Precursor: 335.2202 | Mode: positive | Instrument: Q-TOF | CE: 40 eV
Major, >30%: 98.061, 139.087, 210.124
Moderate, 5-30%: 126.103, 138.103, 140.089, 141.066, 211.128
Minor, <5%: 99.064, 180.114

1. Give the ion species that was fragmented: [M+H]+
2. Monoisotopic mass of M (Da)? 334.2117
3. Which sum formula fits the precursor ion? C16H27N6O2+
4. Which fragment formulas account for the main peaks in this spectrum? 210.124 C10H16N3O2+; 139.087 C7H11N2O+; 98.061 C5H8NO+
5. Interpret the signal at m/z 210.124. C10H16N3O2+
6. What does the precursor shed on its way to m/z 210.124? C6H11N3
7. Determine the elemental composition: C16H26N6O2
8. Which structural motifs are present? tertiary amine, morpholine
9. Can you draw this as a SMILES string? CC(C)c1nnc(C2CN(Cc3nnc(C(C)C)n3C)CCO2)o1
